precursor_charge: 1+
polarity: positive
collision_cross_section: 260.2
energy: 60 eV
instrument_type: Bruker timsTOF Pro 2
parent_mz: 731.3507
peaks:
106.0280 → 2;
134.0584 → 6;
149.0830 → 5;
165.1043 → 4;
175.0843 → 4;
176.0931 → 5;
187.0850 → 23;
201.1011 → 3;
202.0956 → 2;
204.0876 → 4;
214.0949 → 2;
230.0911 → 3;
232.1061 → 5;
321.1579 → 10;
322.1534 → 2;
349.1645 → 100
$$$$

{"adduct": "[2M+Na]+", "neutral_mass": "354.1804", "formula": "C18H22N6O2", "precursor_ion": "C36H44N12NaO4+", "fragments": "187.0850 C9H12N2NaO+; 175.0843 C8H12N2NaO+; 134.0584 C6H9NNaO+", "smiles": "Cc1ccc(-c2nnn(CC(=O)N3CCCC3C(=O)NC3CC3)n2)cc1", "name": "N-cyclopropyl-1-{2-[5-(4-methylphenyl)-2H-1,2,3,4-tetrazol-2-yl]acetyl}pyrrolidine-2-carboxamide"}
